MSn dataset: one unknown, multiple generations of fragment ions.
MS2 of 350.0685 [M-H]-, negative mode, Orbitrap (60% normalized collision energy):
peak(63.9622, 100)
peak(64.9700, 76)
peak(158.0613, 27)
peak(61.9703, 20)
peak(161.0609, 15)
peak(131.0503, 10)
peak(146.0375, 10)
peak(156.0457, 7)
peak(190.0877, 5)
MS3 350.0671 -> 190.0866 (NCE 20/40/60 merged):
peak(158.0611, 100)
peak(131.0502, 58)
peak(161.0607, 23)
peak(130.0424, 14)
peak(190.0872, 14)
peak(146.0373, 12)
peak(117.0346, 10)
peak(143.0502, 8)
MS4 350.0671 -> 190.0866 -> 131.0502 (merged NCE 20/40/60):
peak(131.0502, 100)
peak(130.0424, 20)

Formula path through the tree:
C14H15F3NO4S- -(C3H3F3O2S)-> C11H12NO2- -(C2H5NO)-> C9H7O-
{"formula": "C14H16F3NO4S", "smiles": "COC(CNS(=O)(=O)CCC(F)(F)F)c1cc2ccccc2o1"}
